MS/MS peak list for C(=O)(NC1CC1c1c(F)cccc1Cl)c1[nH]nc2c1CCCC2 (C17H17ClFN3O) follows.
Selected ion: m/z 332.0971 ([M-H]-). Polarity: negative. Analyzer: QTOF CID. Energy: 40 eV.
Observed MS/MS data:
mz,intensity,formula
119.060,9,
121.077,100,C7H9N2-
128.052,22,
149.073,20,C8H9N2O-
150.012,30,
164.028,67,C9H7ClN-
167.061,15,
248.097,8,
248.118,12,
282.078,10,
284.098,7,
294.081,11,
